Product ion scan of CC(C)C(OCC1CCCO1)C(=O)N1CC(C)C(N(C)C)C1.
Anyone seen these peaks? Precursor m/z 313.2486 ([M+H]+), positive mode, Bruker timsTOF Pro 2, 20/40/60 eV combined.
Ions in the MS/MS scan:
**Big peaks (above 30% of base peak)** 313.2494 [C17H33N2O3+]
**Mid-size peaks (5-30%)** 67.0547 [C5H7+],84.0812 [C5H10N+],85.0652 [C5H9O+],113.0715 [C5H9N2O+],155.1184 [C8H15N2O+],157.1229 [C9H17O2+],183.1861 [C11H23N2+],211.1810 [C12H23N2O+],229.1914 [C12H25N2O2+],271.2019 [C14H27N2O3+]
**Small peaks (below 5%)** 82.0656 [C5H8N+],87.0923 [C4H11N2+],112.1124 [C7H14N+],129.1392 [C7H17N2+],187.1443 [C9H19N2O2+]
